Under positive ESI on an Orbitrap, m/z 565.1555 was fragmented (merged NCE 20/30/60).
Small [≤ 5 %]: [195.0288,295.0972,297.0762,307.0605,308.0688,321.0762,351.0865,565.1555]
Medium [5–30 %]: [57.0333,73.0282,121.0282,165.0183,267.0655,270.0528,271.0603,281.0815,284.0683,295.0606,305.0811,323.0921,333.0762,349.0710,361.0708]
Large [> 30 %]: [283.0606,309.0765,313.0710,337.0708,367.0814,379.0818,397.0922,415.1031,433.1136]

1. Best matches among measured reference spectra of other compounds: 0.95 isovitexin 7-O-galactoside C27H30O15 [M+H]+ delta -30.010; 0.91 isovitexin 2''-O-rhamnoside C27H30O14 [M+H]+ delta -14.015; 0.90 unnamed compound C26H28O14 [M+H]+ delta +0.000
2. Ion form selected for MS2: [M+H]+
3. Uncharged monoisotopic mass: 564.1479
4. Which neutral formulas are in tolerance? C26H28O14 (+0.6 ppm), C16H31ClF5N6O4PS (+1.5 ppm), C17H34ClFO17 (+2.4 ppm), C21H38Cl2N2O7S2 (-2.7 ppm), C22H36Cl2FO9P (+4.3 ppm); 378 CHNOPSFCl formulas within 5 ppm
5. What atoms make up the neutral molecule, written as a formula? C26H28O14
6. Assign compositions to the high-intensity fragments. 433.1136 C21H21O10+; 313.0710 C17H13O6+; 283.0606 C16H11O5+
7. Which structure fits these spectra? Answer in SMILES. c1(=O)cc(-c2ccc(O)cc2)oc2cc(O)c(C3OC(CO)C(O)C(O)C3OC3OCC(O)C(O)C3O)c(O)c12
8. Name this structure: Isovitexin 2''-O-arabinoside
